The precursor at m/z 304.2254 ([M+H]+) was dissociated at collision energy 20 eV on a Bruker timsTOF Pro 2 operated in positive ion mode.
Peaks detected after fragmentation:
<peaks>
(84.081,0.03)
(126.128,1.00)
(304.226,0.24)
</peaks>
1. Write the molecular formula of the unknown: C15H25N7
2. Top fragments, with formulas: 126.128 C8H16N+; 84.081 C5H10N+
3. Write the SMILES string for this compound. n1cc2c(N)nc(N(C)C3CCN(C(C)C)CC3)nc2n1C
